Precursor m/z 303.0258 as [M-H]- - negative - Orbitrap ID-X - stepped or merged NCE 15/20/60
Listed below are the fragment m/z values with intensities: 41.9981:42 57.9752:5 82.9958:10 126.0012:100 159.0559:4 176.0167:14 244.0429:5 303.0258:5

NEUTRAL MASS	304.0340
PRECURSOR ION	C14H11N2O2S2-
FORMULA	C14H12N2O2S2
RDBE	10
SMILES	CC(=O)c1cccc(NC(=S)NC(=O)c2cccs2)c1
